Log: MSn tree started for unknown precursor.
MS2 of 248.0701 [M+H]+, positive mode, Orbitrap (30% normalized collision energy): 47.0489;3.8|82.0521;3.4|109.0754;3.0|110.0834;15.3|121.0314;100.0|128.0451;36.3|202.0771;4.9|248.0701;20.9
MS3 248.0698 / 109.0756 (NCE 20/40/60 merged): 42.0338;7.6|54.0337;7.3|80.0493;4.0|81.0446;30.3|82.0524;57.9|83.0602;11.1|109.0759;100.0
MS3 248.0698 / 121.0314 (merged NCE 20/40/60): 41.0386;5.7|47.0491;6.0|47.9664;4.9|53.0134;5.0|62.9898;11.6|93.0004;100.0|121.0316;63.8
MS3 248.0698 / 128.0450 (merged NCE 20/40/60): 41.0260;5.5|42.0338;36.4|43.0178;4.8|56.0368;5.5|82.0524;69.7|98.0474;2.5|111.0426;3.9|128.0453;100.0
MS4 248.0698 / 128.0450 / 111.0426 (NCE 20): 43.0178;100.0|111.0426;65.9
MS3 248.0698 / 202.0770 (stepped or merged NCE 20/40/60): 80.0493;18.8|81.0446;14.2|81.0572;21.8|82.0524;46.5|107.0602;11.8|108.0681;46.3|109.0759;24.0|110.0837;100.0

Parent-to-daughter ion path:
C8H14N3O4S+, minus C2H5NO4S gives C6H9N2+
C8H14N3O4S+, minus C4H5N3O2 gives C4H9O2S+
C8H14N3O4S+, minus C4H8O2S gives C4H6N3O2+, minus HO gives C4H5N3O+
C8H14N3O4S+, minus NO2 gives C8H14N2O2S+
1. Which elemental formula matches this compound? C8H13N3O4S
2. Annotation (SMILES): CCS(=O)(=O)CCn1c([N+](=O)[O-])cnc1C
3. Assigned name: tinidazole
